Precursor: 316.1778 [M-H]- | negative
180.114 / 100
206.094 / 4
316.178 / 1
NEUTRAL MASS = 317.1852
FORMULA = C16H23N5O2
PRECURSOR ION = C16H22N5O2-
FRAGMENTS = 206.094 C10H12N3O2-; 180.114 C9H14N3O-
SMILES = CCc1n[nH]c(=O)c(CNC(=O)NCCn2cccc2)c1CC
NAME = 1-[(5,6-diethyl-3-oxo-2,3-dihydropyridazin-4-yl)methyl]-3-[2-(1H-pyrrol-1-yl)ethyl]urea
INSTRUMENT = Bruker timsTOF Pro 2
COLLISION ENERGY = 20 eV
CCS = 192.5
